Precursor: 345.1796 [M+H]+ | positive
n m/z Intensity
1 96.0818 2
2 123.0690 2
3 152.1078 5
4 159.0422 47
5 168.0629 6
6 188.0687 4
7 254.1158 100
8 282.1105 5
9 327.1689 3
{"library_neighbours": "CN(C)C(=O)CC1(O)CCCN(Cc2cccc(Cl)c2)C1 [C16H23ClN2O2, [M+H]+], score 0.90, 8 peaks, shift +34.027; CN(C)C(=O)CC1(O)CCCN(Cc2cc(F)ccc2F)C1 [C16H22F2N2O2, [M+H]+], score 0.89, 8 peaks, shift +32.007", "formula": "C17H23F3N2O2", "groups": "amide; alcohol; tertiary amine; benzene ring; piperidine; trifluoromethyl", "smiles": "CN(C)C(=O)CC1(O)CCCN(Cc2ccccc2C(F)(F)F)C1", "name": "2-(3-hydroxy-1-{[2-(trifluoromethyl)phenyl]methyl}piperidin-3-yl)-N,N-dimethylacetamide", "instrument": "Bruker timsTOF Pro 2", "collision_energy": "40 eV", "ccs": "173.3"}
